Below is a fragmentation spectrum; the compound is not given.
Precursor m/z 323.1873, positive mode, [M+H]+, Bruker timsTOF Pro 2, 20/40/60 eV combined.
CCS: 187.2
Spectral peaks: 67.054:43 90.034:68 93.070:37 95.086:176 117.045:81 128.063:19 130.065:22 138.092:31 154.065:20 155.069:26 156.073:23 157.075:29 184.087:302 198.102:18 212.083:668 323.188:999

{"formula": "C19H22N4O", "smiles": "O=C(c1ccc(-c2nc(C3CC3)n[nH]2)cc1)N1CC2CCCC2C1"}
